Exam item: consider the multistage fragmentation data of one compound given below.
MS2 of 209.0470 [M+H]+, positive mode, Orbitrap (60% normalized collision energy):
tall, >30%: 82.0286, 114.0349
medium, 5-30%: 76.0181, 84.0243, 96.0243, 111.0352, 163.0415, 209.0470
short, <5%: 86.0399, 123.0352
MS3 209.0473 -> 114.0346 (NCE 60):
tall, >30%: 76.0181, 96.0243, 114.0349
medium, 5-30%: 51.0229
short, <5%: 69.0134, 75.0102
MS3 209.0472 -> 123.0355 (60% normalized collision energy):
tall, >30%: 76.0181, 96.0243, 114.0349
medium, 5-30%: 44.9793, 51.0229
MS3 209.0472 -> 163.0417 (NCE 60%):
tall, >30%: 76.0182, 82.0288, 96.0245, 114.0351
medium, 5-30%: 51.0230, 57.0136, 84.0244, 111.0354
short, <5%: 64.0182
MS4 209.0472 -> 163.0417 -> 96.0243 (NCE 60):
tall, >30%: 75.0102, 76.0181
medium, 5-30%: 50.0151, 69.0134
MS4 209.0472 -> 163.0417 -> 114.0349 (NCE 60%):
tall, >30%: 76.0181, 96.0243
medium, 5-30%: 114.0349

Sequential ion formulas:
C8H6FN4O2+ -(CH2O2)-> C7H4FN4+ -(C2HN3)-> C5H3FN+
1. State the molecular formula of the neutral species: C8H5FN4O2
2. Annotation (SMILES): O=C(O)c1ncn(-c2ncccc2F)n1
